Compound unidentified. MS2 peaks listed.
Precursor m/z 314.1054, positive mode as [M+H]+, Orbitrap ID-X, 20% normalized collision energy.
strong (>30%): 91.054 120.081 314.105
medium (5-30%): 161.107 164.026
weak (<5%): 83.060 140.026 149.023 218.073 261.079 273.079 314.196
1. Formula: C17H16ClN3O
2. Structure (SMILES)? N#CCCN(Cc1ccccc1)C(=O)Nc1ccc(Cl)cc1
